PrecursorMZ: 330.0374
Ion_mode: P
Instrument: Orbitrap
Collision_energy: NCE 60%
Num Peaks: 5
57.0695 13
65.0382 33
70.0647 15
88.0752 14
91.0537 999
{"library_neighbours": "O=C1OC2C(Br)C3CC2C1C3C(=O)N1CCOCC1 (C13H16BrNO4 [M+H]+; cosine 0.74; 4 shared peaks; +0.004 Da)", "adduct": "[M+H]+", "formula": "C14H11Cl2F2N3", "fragments": "91.0537 C7H7+", "smiles": "c1(Cl)nc(Cl)nc2c1CN(Cc1ccccc1)CC2(F)F"}
